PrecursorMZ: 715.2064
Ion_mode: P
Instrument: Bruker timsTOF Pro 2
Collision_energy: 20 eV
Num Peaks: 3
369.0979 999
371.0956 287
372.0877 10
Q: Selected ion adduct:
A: [2M+Na]+
Q: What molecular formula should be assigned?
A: C18H19ClN2O3
